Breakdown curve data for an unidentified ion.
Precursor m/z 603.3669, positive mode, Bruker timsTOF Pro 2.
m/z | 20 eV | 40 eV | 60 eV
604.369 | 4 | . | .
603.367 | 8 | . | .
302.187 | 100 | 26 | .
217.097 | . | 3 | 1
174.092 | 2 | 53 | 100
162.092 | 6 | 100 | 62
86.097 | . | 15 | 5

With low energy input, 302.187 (C17H24N3O2+) is the prominent product ion; with high energy input, 174.092 (C11H12NO+) is.
1. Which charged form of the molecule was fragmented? [2M+H]+
2. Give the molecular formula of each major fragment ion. 302.187 C17H24N3O2+, 174.092 C11H12NO+, 162.092 C10H12NO+, 86.097 C5H12N+
3. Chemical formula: C17H23N3O2
4. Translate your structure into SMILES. O=C(NCc1ccc(N2CCCC2=O)cc1)NC1CCCC1
5. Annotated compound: 3-cyclopentyl-1-{[4-(2-oxopyrrolidin-1-yl)phenyl]methyl}urea
